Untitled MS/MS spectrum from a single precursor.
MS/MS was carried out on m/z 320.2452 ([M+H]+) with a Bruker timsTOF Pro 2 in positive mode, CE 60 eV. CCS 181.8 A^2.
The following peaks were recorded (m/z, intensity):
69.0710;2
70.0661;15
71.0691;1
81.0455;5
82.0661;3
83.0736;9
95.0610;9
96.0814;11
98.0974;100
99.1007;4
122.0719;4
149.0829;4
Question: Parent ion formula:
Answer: C17H30N5O+
Question: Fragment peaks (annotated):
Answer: 149.0829 C7H9N4+; 122.0719 C6H8N3+; 98.0974 C6H12N+; 96.0814 C6H10N+; 95.0610 C5H7N2+; 83.0736 C5H9N+; 70.0661 C4H8N+
Question: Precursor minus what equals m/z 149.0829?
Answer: C10H21NO
Question: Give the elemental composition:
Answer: C17H29N5O
Question: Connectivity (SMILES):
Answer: N(C)c1nc(C)cc(C(=O)N(CC(C)C)C2CCN(C)CC2)n1
